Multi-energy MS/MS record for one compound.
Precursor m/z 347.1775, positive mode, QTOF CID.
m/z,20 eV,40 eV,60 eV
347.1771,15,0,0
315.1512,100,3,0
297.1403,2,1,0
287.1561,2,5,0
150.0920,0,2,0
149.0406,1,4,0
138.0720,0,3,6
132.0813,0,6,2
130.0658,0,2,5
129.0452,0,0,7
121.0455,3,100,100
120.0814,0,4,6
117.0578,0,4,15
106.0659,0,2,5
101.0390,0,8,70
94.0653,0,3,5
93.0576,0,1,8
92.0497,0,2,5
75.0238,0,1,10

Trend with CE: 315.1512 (C18H20FN2O2+) dominant early, 121.0455 (C8H6F+) dominant late.
Adduct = [M+H]+
Fragments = 315.1512 C18H20FN2O2+; 121.0455 C8H6F+; 117.0578 C8H7N+; 101.0390 C8H5+
Formula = C19H23FN2O3
Smiles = COC(C)(C(=O)NCC(CO)Cc1cccnc1)c1ccccc1F
